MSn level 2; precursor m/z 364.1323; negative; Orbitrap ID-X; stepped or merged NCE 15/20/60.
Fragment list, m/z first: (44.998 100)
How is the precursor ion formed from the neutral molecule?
[M+HCOO]-
Determine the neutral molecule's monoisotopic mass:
319.1332
Candidate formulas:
C11H21F4N3OS (-0.2 ppm), C16H18FN3O3 (+2.7 ppm), C15H23ClFNO3 (-3.0 ppm), C14H20F3N3S (+3.4 ppm), C12H17N9S (+4.2 ppm); 20 CHNOPSFCl formulas within 5 ppm
Which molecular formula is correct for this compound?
C16H18FN3O3
Molecule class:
Quinoline carboxylic acids
Please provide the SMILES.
CCn1cc(C(=O)O)c(=O)c2cc(F)c(N3CCNCC3)cc21
Name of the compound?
norfloxacin
